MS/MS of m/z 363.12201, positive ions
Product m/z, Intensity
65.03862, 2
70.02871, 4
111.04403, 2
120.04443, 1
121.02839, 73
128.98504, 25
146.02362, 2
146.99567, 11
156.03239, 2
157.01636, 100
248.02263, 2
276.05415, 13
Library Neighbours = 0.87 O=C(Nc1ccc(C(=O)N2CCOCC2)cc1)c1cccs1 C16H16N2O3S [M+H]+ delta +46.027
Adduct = [M+H]+
Neutral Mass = 362.1146
Formula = C17H19ClN4O3
Fragments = 276.05415 C13H11ClN3O2+, 157.01636 C6H6ClN2O+, 128.98504 C4H2ClN2O+, 70.02871 C3H4NO+
Smiles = CCn1ncc(Cl)c1C(=O)Nc1ccc(C(=O)N2CCOCC2)cc1
Instrument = Orbitrap ID-X
Collision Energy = 60% (normalized)
